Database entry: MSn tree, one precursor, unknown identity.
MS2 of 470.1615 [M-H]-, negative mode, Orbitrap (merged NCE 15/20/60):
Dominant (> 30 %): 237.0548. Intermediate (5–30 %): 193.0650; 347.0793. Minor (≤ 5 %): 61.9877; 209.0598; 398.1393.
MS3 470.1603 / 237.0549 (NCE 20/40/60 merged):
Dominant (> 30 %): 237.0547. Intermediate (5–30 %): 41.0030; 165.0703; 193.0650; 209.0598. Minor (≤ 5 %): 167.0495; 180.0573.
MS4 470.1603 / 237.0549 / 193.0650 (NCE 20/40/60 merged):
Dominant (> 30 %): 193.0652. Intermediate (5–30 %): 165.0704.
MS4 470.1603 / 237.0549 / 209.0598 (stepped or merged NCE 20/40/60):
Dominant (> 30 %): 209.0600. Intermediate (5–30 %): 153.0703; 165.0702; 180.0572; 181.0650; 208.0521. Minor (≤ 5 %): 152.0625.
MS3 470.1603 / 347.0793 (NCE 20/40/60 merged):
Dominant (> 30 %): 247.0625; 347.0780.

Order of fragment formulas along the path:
C28H24NO6-, minus C13H15NO3 gives C15H9O3-, minus CO2 gives C14H9O-
C28H24NO6-, minus C13H15NO3 gives C15H9O3-, minus CO gives C14H9O2-
C28H24NO6-, minus C8H11O gives C20H13NO5-
FORMULA: C28H25NO6
SMILES: COC(=O)C(Cc1ccccc1)NC(=O)C(C)Oc1ccc2c(-c3ccccc3)cc(=O)oc2c1
NAME: EiM07-19709
